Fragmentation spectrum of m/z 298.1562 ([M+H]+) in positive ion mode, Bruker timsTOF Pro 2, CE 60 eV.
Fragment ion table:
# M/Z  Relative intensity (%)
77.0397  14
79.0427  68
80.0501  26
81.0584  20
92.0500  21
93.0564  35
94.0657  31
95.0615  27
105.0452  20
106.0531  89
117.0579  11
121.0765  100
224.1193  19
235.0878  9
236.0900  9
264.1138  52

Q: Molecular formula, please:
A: C17H19N3O2
Q: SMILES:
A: C(=O)(c1cc(N(C)C)ccn1)N1CCCc2cccc(O)c21
Q: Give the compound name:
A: 1-[4-(dimethylamino)pyridine-2-carbonyl]-1,2,3,4-tetrahydroquinolin-8-ol
